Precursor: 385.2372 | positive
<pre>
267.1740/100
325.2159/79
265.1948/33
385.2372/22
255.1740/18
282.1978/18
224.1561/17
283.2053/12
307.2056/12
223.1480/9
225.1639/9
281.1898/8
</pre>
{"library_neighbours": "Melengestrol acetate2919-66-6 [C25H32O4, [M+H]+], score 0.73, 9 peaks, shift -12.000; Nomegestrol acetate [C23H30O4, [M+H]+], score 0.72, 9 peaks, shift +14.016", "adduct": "[M+H]+", "formula": "C24H32O4", "precursor_ion": "C24H33O4+", "fragments": "325.2159 C22H29O2+, 307.2056 C22H27O+, 283.2053 C20H27O+, 282.1978 C20H26O+, 267.1740 C19H23O+, 265.1948 C20H25+, 255.1740 C18H23O+, 224.1561 C17H20+", "class": "Pregnane steroids", "name": "Megestrol acetate", "smiles": "CC(=O)OC1(C(C)=O)CCC2C3C=C(C)C4=CC(=O)CCC4(C)C3CCC21C", "instrument": "Orbitrap ID-X", "collision_energy": "20% (normalized)"}
